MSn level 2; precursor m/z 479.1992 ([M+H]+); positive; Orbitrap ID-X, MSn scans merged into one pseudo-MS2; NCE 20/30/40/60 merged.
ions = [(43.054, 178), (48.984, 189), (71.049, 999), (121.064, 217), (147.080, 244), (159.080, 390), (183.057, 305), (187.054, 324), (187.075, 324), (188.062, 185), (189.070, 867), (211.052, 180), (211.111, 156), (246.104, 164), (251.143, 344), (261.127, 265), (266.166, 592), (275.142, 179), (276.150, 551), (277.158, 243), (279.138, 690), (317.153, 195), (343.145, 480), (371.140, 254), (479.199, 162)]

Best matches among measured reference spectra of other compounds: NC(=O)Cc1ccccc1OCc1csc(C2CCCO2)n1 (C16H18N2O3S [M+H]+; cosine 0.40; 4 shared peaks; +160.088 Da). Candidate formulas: C26H32ClFO5 (-0.6 ppm), C15H31FN4O12 (-0.7 ppm), C17H32Cl2N10S (+2.1 ppm), C19H28F6N2O5 (+3.5 ppm); 143 CHNOPSFCl formulas within 5 ppm. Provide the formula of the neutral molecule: C26H32ClFO5. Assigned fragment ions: 343.145 C21H24ClO2+; 279.138 C19H19O2+; 266.166 C19H22O+; 251.143 C18H19O+; 187.075 C12H11O2+; 183.057 C10H12ClO+; 159.080 C11H11O+; 71.049 C4H7O+. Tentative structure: CCCC(=O)OC1(C(=O)CCl)C(C)CC2C3CCC4=CC(=O)C=CC4(C)C3(F)C(=O)CC21C. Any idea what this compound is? clobetasone butyrate.
